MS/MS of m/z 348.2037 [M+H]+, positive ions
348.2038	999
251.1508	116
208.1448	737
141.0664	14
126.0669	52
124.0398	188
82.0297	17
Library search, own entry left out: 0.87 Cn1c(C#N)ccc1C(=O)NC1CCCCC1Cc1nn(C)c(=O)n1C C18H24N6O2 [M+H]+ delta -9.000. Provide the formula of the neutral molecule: C17H25N5O3. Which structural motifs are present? amide. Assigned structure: Cc1noc(C)c1C(=O)NC1CCCCC1Cc1nn(C)c(=O)n1C. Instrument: Bruker timsTOF Pro 2. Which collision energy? 20 eV. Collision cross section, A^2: 186.2.
